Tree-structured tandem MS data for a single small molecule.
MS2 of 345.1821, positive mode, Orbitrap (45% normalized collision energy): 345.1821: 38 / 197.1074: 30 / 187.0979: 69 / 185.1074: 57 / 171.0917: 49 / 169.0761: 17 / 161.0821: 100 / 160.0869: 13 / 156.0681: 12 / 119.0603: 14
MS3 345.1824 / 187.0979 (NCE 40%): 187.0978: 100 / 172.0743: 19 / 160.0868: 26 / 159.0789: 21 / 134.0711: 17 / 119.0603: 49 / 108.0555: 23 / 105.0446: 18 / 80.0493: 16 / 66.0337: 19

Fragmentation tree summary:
C20H21N6+, minus C10H10N2 gives C10H11N4+
Give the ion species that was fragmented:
[M+H]+
Which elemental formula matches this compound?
C20H20N6
Please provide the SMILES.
Cc1cc(N2CC(n3c(C4CC4)nc4ccccc43)C2)n2nccc2n1
